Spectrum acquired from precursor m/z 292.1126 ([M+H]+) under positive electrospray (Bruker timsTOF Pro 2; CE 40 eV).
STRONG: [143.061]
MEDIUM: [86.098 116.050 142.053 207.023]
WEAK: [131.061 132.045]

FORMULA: C14H17N3O2S
SMILES: O=S(=O)(Nc1cnc2ccccc2c1)N1CCCCC1
